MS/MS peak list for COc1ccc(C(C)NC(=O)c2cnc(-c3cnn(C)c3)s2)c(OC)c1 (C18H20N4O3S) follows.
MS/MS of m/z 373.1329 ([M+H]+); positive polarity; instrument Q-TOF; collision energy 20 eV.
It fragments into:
strong (>30%): 373.134 209.050
medium (5-30%): 211.046 165.092
CCS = 199.3
